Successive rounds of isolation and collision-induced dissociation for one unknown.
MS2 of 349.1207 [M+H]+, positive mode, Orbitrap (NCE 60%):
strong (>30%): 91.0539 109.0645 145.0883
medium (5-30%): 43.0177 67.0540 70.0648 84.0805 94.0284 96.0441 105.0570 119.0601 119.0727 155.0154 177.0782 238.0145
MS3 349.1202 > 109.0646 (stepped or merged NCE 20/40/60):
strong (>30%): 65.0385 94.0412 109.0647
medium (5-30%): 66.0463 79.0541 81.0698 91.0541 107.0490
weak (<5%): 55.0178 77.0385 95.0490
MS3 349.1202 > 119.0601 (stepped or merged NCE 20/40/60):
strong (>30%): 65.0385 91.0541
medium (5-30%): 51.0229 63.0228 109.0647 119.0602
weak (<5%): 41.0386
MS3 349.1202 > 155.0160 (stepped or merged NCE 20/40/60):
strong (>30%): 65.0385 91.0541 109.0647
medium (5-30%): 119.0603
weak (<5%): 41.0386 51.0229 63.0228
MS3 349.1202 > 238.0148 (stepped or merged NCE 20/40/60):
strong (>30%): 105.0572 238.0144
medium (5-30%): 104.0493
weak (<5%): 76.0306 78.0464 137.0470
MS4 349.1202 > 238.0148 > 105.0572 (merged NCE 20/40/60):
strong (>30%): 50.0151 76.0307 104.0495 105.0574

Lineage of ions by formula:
C17H21N2O4S+ -(C10H14O4S)-> C7H7N2+
C17H21N2O4S+ -(C10H14N2O2)-> C7H7O2S+
formula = C17H20N2O4S
smiles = Cc1ccc(S(=O)(=O)n2ccc(C(=O)N3CCC(CO)C3)c2)cc1
